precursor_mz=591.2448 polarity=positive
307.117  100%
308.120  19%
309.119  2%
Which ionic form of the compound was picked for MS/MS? [2M+Na]+
Elemental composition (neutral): C15H16N4O2
Main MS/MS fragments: 307.117 C15H16N4NaO2+
Instrument: Bruker timsTOF Pro 2
Energy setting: 20 eV
Collision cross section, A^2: 235.1
